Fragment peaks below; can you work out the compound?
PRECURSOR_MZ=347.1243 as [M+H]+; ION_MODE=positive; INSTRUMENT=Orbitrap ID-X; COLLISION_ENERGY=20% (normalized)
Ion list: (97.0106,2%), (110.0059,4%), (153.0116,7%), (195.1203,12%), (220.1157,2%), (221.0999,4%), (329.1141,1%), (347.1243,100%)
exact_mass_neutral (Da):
346.1174
Assigned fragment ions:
195.1203 C12H19S+; 153.0116 C6H5N2OS+; 110.0059 C5H4NS+
For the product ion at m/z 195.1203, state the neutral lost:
C6H4N2OS
Chemical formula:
C18H22N2OS2
Can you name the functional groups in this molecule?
amide, thiophene
Best-matching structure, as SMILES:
CC(C)(C)C1CCc2c(C(=O)NN=Cc3cccs3)csc2C1
